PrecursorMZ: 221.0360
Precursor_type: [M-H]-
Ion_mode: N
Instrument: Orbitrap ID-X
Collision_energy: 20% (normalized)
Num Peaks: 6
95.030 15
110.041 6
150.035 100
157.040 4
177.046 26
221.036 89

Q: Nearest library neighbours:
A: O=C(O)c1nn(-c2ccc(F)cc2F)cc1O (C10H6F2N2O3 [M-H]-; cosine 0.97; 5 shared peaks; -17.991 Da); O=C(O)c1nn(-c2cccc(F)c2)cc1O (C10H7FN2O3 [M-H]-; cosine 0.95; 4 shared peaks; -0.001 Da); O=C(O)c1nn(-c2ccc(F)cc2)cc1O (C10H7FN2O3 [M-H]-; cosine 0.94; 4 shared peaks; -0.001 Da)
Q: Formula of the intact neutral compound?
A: C10H7FN2O3
Q: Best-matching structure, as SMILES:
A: O=C(O)c1nn(-c2ccccc2F)cc1O
Q: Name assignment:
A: 1-(2-fluorophenyl)-4-hydroxy-1H-pyrazole-3-carboxylic acid
